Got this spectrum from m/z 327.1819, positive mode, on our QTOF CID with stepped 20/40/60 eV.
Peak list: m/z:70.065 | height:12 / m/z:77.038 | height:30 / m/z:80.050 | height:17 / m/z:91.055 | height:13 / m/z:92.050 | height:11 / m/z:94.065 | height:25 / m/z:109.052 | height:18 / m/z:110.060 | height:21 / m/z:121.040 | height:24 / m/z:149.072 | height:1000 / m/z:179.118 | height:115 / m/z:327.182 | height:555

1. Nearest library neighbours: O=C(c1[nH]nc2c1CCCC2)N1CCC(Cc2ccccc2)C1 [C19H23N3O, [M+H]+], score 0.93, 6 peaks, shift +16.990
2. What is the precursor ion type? [M+H]+
3. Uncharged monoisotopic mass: 326.1743
4. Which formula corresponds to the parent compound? C18H22N4O2
5. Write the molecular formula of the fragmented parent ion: C18H23N4O2+
6. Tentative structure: O=C(c1[nH]nc2c1CCCC2)N1CCC(OCc2ccncc2)C1
